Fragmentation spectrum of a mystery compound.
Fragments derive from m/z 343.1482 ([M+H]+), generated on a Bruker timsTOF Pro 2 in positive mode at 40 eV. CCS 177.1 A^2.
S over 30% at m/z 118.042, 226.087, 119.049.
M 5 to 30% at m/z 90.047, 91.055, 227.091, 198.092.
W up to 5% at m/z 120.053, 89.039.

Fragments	226.087 C14H12NO2+; 119.049 C8H7O+; 118.042 C8H6O+
Formula	C19H22N2O2S
Rdbe	10
Smiles	Cc1ccc(OCc2cccc(C(=O)N3CCCSCC3)c2)cn1
